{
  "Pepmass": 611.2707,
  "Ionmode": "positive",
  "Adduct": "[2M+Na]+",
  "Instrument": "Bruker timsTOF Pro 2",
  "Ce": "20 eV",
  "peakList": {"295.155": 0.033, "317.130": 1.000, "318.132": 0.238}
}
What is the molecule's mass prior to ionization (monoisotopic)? 294.1402
Neutral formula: C15H22N2O2S
